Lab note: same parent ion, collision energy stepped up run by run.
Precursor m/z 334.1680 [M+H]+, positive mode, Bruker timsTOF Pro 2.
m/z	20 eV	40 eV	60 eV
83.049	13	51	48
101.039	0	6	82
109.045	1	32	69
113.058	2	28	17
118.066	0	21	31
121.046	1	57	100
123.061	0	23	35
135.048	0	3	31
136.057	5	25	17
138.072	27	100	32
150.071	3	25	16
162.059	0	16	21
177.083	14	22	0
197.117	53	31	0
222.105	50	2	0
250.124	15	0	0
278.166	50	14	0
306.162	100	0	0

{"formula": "C16H20FN5O2", "smiles": "Cc1nnnn1C(Cc1cccc(F)c1)C(=O)NCC1CCOC1"}
